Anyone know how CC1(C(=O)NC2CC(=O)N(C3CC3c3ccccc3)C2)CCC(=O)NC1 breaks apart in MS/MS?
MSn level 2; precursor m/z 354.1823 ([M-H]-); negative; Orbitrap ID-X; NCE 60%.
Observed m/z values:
pico 41.998 intens. 100 "CNO-"
pico 70.029 intens. 95 "C3H4NO-"
pico 84.045 intens. 65 "C4H6NO-"
pico 126.056 intens. 74 "C6H8NO2-"
